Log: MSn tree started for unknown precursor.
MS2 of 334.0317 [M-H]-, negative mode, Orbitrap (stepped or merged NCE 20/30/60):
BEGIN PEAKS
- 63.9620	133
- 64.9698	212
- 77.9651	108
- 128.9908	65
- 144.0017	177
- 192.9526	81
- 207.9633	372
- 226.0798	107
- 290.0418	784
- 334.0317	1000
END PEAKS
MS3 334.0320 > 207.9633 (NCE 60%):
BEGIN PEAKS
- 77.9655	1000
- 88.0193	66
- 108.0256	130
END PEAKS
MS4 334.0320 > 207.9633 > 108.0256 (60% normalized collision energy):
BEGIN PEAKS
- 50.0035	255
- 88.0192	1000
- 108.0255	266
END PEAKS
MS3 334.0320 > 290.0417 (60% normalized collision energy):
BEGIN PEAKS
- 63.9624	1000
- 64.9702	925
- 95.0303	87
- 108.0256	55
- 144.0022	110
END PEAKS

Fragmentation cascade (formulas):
C13H14ClFNO4S- -(CO2)-> C12H14ClFNO2S-
FORMULA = C13H15ClFNO4S
SMILES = O=C(O)CCC1CCCN1S(=O)(=O)c1cc(F)ccc1Cl
